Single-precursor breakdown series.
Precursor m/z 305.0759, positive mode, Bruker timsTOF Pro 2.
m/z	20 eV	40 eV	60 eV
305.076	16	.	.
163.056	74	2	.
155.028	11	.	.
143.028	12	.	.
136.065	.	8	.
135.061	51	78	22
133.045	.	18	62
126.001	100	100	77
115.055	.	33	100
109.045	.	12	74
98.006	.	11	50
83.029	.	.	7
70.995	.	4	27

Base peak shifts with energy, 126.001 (C5H4NOS+) first, then 115.055 (C9H7+) at the top of the ramp.
Q: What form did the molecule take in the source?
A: [M+H-NH3]+
Q: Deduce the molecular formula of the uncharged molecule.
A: C15H16FN3O2S
Q: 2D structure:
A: Cc1ncsc1C(=O)NCC(Cc1ccc(F)cc1)C(N)=O
